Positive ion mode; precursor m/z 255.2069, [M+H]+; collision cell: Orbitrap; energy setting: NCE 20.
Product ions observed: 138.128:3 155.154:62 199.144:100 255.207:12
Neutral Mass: 254.1994
Formula: C14H26N2O2
Fragments: 199.144 C10H19N2O2+, 155.154 C9H19N2+
Rdbe: 3
Smiles: C(=O)(OC(C)(C)C)N1CCCCC12CCCNC2
